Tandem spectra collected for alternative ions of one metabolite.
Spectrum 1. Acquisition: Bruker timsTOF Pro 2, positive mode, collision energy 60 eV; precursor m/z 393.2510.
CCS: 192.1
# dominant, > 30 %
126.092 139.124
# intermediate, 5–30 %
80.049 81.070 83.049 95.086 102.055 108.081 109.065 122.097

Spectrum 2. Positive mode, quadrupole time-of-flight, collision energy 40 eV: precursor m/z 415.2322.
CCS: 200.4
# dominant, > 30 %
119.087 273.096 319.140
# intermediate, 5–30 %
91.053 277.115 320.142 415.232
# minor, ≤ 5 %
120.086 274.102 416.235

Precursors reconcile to 392.2437 from 393.2510 as [M+H]+; 392.2430 from 415.2322 as [M+Na]+.
formula	C20H32N4O4
fragments	from the [M+H]+ precursor, 139.124 C8H15N2+; 126.092 C7H12NO+; 109.065 C7H9O+; 108.081 C7H10N+; 83.049 C5H7O+
name	ethyl N-(2-{3-[(3-cycloheptyl-1,2,4-oxadiazol-5-yl)methyl]piperidin-1-yl}-2-oxoethyl)carbamate
smiles	CCOC(=O)NCC(=O)N1CCCC(Cc2nc(C3CCCCCC3)no2)C1
